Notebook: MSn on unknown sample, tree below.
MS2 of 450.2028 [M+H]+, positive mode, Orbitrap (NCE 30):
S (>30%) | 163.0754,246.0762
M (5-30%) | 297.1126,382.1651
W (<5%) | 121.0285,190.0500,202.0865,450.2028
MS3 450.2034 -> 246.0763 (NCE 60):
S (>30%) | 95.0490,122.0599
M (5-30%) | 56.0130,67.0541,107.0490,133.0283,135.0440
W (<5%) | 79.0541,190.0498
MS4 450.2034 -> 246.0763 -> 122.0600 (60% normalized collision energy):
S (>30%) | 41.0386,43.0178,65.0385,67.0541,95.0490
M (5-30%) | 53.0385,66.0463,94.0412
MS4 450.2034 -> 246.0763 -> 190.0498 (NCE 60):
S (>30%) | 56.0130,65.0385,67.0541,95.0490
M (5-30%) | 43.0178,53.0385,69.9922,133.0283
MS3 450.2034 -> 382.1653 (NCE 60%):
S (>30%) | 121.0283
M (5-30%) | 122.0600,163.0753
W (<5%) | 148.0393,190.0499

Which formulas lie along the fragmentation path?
C25H28N3O5+ -(C12H16N2O)-> C13H12NO4+ -(C6H4O3)-> C7H8NO+
C25H28N3O5+ -(C12H16N2O)-> C13H12NO4+ -(C3H4O)-> C10H8NO3+
C25H28N3O5+ -(C3H4N2)-> C22H24NO5+
Which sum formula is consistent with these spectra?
C25H27N3O5
Translate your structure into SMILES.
CCCOc1ccc(C(O)=C2C(=O)C(=O)N(CCCn3ccnc3)C2c2ccc(C)o2)cc1
